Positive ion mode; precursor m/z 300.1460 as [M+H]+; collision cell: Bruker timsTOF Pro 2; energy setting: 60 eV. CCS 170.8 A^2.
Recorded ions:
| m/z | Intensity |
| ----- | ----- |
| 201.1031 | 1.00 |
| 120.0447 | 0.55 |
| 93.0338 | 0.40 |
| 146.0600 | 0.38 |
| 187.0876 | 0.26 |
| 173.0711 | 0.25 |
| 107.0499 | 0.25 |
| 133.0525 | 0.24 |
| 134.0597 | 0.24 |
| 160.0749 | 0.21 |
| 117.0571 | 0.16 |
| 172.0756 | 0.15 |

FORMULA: C15H17N5O2
GROUPS: amide, phenol, aniline nitrogen, benzene ring, piperazine
SMILES: c1(O)cccc(N2CCN(c3cncc(C(N)=O)n3)CC2)c1
NAME: 6-[4-(3-hydroxyphenyl)piperazin-1-yl]pyrazine-2-carboxamide
